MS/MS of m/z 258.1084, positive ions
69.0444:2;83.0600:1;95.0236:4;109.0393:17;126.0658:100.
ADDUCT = [M+H]+
FORMULA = C10H15N3O5
CLASS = Pyrimidine nucleosides
NP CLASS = Carbohydrates; Nucleosides; Pyrimidine nucleos(t)ides
SMILES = Cn1c(=N)ccn(C2OC(CO)C(O)C2O)c1=O
NAME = 3-Methylcytidine
INSTRUMENT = Orbitrap ID-X
COLLISION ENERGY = NCE 60
